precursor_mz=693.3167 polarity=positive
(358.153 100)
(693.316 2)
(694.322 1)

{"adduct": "[2M+Na]+", "formula": "C20H21N3O2", "fragments": "358.153 C20H21N3NaO2+", "instrument": "Bruker timsTOF Pro 2", "collision_energy": "20/40/60 eV combined", "ccs": "250.6"}
